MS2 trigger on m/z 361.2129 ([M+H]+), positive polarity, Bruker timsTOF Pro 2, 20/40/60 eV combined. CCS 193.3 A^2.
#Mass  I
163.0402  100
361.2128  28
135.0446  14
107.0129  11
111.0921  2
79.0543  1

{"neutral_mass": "360.2049", "precursor_ion": "C20H29N2O4+", "fragments": "163.0402 C9H7O3+; 135.0446 C8H7O2+; 107.0129 C6H3O2+", "formula": "C20H28N2O4", "rdbe": "8", "groups": "amide, benzene ring, piperidine", "smiles": "CC(C)C(C)NC(=O)C1CCN(C(=O)c2ccc3c(c2)OCCO3)CC1", "name": "1-(2,3-dihydro-1,4-benzodioxine-6-carbonyl)-N-(3-methylbutan-2-yl)piperidine-4-carboxamide"}
